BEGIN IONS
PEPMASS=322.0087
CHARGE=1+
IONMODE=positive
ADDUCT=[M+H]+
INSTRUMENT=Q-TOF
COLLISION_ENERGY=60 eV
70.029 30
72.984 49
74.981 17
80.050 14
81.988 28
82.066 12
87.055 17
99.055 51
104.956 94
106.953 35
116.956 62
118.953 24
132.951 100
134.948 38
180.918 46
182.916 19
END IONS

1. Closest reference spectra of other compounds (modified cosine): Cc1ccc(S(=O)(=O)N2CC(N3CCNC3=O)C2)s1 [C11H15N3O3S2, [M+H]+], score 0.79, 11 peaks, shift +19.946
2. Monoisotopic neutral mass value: 321.0009
3. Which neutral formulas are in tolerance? C8H6ClF2N7OS (+1.0 ppm), C10H12ClN3O3S2 (+1.8 ppm), C7H13ClFN3O4S2 (-1.8 ppm), C9H17Cl2NO3S2 (-3.9 ppm); 82 CHNOPSFCl formulas within 10 ppm
4. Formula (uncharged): C10H12ClN3O3S2
5. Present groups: sulfonamide, urea, thiophene, aryl chloride
6. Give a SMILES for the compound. O=C1NCCN1C1CN(S(=O)(=O)c2sccc2Cl)C1
7. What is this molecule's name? 1-{1-[(3-chlorothiophen-2-yl)sulfonyl]azetidin-3-yl}imidazolidin-2-one
